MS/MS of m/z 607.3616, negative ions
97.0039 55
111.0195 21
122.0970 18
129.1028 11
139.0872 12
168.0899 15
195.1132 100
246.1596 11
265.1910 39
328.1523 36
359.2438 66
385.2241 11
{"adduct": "[M-H]-", "neutral_mass": "608.3686", "formula": "C33H48N6O5", "fragments": "359.2438 C20H31N4O2-; 265.1910 C15H25N2O2-; 195.1132 C10H15N2O2-", "smiles": "CCC(C)C(NC(=O)C(CC1CCCCC1)NC(=O)c1ccno1)C(=O)NCc1cccc(C(=O)N2CCC(CN)CC2)c1", "instrument": "Orbitrap ID-X", "collision_energy": "60% (normalized)"}
